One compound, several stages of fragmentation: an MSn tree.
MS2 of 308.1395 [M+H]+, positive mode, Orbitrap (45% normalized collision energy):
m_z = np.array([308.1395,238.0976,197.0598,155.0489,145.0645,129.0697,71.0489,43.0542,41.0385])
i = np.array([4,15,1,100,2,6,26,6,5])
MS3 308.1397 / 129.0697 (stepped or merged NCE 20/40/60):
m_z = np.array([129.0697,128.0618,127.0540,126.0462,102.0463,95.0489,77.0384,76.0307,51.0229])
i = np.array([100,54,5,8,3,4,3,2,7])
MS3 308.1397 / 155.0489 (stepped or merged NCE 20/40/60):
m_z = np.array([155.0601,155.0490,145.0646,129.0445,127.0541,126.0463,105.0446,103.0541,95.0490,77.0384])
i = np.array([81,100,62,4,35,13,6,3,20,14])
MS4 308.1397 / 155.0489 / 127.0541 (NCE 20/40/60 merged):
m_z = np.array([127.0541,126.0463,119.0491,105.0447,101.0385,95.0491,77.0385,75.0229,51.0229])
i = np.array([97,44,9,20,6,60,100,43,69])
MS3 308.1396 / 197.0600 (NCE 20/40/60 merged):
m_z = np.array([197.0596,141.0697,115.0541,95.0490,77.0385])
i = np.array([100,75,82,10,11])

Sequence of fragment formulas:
C18H18N3O2+, minus C8H9N3O2 gives C10H9+
C18H18N3O2+, minus C7H11N3O gives C11H7O+, minus CO gives C10H7+
Composition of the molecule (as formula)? C18H17N3O2. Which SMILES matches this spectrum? O1CCC(n2cc(NC(=O)c3cccc4ccccc34)cn2)C1.
